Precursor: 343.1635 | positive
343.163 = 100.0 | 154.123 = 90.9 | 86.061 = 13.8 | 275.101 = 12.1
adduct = [M+H]+
candidate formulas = C20H23FN2S (-1.1 ppm), C17H21F3N2O2 (+2.1 ppm), C12H22ClF3N6 (+4.6 ppm), C14H25F3N2O2S (-7.8 ppm), C23H19FN2 (+8.8 ppm); 57 CHNOPSFCl formulas within 10 ppm
formula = C17H21F3N2O2
fragments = 275.101 C12H14F3N2O2+, 154.123 C9H16NO+, 86.061 C4H8NO+
groups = amide, tertiary amine, benzene ring, morpholine, trifluoromethyl
smiles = O=C(Nc1cccc(C(F)(F)F)c1)C1COCCN1C1CCCC1
instrument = Bruker timsTOF Pro 2
collision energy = 20 eV
ccs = 181.9
